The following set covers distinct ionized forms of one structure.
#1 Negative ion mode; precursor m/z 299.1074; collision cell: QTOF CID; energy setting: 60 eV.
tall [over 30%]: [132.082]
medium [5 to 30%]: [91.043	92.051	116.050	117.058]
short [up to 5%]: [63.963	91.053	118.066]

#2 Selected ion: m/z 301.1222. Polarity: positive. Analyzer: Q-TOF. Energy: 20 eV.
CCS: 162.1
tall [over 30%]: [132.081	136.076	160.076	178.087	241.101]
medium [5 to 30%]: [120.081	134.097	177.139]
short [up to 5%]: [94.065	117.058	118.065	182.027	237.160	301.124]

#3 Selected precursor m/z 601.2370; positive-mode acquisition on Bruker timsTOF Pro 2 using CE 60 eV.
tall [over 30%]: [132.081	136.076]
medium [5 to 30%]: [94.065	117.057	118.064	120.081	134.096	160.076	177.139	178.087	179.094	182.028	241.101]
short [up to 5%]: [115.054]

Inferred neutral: 300.1147 from 299.1074 as [M-H]-, 300.1149 from 301.1222 as [M+H]+, 300.1149 from 601.2370 as [2M+H]+
Formula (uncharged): C13H20N2O4S. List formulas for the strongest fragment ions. from the [M-H]- precursor, 132.082 C9H10N-, 118.066 C8H8N-, 116.050 C8H6N-, 92.051 C6H6N-, 91.043 C6H5N-. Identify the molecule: 3-(4-{[ethyl(methyl)sulfamoyl]amino}phenyl)butanoic acid. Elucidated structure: c1(C(C)CC(=O)O)ccc(NS(=O)(=O)N(C)CC)cc1.
